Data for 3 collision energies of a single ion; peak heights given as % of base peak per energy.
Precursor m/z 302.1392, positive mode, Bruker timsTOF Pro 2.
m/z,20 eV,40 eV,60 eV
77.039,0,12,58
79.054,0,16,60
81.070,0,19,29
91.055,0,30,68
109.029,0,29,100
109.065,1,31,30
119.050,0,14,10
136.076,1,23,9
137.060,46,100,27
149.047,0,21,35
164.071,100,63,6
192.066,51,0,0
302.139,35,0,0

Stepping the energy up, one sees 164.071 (C9H10NO2+) lose its lead to 109.029 (C6H5O2+).
Q: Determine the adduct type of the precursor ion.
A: [M+H]+
Q: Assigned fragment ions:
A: 192.066 C10H10NO3+; 164.071 C9H10NO2+; 149.047 C8H7NO2+; 137.060 C8H9O2+; 136.076 C8H10NO+; 119.050 C8H7O+; 109.065 C7H9O+; 109.029 C6H5O2+
Q: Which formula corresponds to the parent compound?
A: C17H19NO4
Q: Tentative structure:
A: COc1ccc2c(c1)N(C(=O)c1occc1C(C)C)CCO2
